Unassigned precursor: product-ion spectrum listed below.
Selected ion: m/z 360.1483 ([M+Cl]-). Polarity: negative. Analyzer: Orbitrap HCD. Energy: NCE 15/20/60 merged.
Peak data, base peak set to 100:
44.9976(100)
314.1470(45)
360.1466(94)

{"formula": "C19H23N3O2", "smiles": "CCC(C(=O)NCCn1cnc(C2CC2)cc1=O)c1ccccc1"}
